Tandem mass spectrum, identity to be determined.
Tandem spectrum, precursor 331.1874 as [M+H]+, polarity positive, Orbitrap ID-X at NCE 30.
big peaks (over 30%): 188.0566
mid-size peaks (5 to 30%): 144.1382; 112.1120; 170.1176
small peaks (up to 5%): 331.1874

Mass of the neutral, [M+H]+ basis: 331.1874 - 1.0073 = 330.1801 Da
Of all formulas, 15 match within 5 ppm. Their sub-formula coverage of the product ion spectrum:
C12H27FN2O7 -0.3 ppm, 88%
C16H30N2OS2 +0.5 ppm, 94%
C16H22N6O2 -0.9 ppm, 100%
C11H23ClN10 +1.7 ppm, 79%
A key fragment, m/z 170.1176, matches C9H16NO2+ derived from C16H22N6O2 and has no counterpart in C16H30N2OS2.
Note: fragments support C16H22N6O2 best. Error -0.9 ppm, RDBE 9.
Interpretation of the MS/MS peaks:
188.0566 C8H6N5O+, loss of C8H17NO
170.1176 C9H16NO2+, loss of C7H7N5
144.1382 C8H18NO+, loss of C8H5N5O
112.1120 C7H14N+, loss of C9H9N5O2
Fragment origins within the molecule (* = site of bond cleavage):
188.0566 *C(=O)Nc1cnn(-c2ncccn2)c1
170.1176 *C(=O)N1CCC(C)(COC)CC1
144.1382 *N1CCC(C)(COC)CC1
112.1120 *CC1(C)CCN(*)CC1
Structure: c1(NC(=O)N2CCC(C)(COC)CC2)cnn(-c2ncccn2)c1 (C16H22N6O2).
